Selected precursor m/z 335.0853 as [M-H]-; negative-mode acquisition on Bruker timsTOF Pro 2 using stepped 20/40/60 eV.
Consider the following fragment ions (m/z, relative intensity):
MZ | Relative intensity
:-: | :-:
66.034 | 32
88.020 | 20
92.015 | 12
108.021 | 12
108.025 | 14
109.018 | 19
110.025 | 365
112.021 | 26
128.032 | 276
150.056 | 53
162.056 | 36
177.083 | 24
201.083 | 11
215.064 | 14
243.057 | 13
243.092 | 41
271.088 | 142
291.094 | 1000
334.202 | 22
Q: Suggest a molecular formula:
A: C16H14F2N2O4
Q: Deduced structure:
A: O=C(O)c1ccc(C(=O)NC2CCN(c3c(F)cccc3F)C2)o1
Q: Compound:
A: 5-{[1-(2,6-difluorophenyl)pyrrolidin-3-yl]carbamoyl}furan-2-carboxylic acid
